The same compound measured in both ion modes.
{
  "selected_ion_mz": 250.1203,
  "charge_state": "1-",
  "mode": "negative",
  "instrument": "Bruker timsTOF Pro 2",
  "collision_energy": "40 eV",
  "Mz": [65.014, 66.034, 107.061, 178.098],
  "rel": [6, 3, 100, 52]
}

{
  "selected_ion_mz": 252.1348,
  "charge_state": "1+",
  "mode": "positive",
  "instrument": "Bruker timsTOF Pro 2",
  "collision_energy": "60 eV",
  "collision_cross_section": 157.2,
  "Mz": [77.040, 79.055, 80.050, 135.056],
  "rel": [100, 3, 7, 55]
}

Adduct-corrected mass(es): 251.1276 from 250.1203 as [M-H]-; 251.1275 from 252.1348 as [M+H]+.
1. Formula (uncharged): C12H17N3O3
2. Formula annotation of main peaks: from the [M-H]- precursor, 178.098 C9H12N3O-, 107.061 C6H7N2-, 65.014 C3HN2-
3. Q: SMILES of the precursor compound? CCN(CCC(=O)O)C(=O)c1cc(C2CC2)[nH]n1
